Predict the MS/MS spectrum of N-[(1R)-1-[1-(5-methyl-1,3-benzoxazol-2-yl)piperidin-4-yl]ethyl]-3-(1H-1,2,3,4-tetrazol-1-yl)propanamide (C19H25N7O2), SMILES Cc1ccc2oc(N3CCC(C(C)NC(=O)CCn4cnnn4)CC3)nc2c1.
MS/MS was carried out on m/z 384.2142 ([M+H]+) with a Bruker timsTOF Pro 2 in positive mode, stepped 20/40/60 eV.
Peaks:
- 384.215 (47)
- 356.209 (6)
- 243.150 (70)
- 215.119 (3)
- 187.088 (2)
- 175.087 (21)
- 161.072 (100)
- 149.071 (7)
- 134.060 (4)
- 133.053 (3)
- 107.050 (4)
- 91.055 (4)
Ion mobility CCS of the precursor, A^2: 187.4
